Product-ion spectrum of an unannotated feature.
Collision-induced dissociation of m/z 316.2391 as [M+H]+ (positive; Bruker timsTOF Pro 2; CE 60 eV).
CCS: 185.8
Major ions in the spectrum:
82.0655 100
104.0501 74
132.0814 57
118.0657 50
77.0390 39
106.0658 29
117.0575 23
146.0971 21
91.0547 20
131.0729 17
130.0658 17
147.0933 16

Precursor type [M+H]+; M(neutral) = 316.2391 - 1.0073 = 315.2318 Da.
Formula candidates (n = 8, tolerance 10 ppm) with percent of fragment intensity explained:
C16H30FN3O2 -1.2 ppm, 25%
C19H29N3O +2.4 ppm, 93%
C12H26FN9 +7.3 ppm, 49%
C19H29N3O explains the most fragment signal, so it is taken as the formula (+2.4 ppm, 7 rings plus double bonds).
Candidate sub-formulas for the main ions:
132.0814 C9H10N+, loss of C10H20N2O
118.0657 C8H8N+, loss of C11H22N2O
104.0501 C7H6N+, loss of C12H24N2O
82.0655 C5H8N+, loss of C14H22N2O
77.0390 C6H5+, loss of C13H25N3O; phenyl
Fragment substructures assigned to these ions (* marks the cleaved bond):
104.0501 *C(*)Nc1ccccc1
82.0655 *CN1CCC(*)C1
77.0390 *c1ccccc1
Verdict: N-(cyclohexylmethyl)-2-[3-(phenylamino)pyrrolidin-1-yl]acetamide, formula C19H29N3O, SMILES O=C(CN1CCC(Nc2ccccc2)C1)NCC1CCCCC1.
